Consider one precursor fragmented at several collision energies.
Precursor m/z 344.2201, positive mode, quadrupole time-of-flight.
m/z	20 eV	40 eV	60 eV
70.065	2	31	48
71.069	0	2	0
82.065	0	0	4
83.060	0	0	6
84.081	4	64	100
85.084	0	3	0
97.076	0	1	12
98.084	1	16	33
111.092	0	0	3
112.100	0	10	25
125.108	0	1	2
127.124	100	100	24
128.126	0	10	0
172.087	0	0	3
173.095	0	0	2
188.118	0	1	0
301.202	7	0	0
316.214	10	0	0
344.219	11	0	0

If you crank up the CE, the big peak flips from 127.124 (C7H15N2+) to 84.081 (C5H10N+).
{"adduct": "[M+H]+", "fragments": "127.124 C7H15N2+; 112.100 C6H12N2+; 98.084 C5H10N2+; 97.076 C5H9N2+; 84.081 C5H10N+; 70.065 C4H8N+", "formula": "C17H25N7O", "smiles": "Cc1ccc(NC(=O)C(C)N2CCN(C)CC2)cc1-n1nnnc1C"}
